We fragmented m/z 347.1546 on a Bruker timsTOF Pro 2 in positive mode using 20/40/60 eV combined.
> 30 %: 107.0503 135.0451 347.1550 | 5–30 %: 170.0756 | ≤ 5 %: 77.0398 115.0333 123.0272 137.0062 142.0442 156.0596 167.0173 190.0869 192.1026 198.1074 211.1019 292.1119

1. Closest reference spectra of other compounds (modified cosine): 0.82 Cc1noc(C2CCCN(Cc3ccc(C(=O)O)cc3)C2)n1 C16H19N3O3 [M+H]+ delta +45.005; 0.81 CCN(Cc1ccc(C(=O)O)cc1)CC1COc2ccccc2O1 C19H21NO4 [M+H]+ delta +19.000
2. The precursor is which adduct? [M+H]+
3. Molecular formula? C17H22N4O2S
4. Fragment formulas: 170.0756 C7H12N3S+; 135.0451 C8H7O2+; 107.0503 C7H7O+
5. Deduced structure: CCc1nsc(N2CCCN(Cc3ccc(C(=O)O)cc3)CC2)n1
